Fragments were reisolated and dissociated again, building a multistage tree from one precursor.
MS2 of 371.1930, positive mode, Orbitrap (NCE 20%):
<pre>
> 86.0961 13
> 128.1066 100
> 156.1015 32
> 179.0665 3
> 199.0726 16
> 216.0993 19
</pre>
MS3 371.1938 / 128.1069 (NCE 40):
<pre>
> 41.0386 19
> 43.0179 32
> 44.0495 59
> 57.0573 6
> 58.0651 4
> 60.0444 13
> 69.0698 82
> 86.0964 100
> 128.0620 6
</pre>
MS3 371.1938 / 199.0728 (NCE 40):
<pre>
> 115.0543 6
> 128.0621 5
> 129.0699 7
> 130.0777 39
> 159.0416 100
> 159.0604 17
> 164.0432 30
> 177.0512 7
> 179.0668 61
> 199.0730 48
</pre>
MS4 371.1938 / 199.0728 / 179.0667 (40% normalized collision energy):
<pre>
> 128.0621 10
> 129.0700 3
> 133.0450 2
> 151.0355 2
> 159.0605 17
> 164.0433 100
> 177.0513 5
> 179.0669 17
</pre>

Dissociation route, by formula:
C19H26F3N2O2+, minus C12H12F3NO gives C7H14NO+
C19H26F3N2O2+, minus C8H16N2O2 gives C11H10F3+, minus FH gives C11H9F2+
adduct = [M+H]+
formula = C19H25F3N2O2
smiles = O=C(NC1CC(c2ccc(C(F)(F)F)cc2)C1)C(NC(C)=O)C(C)CC
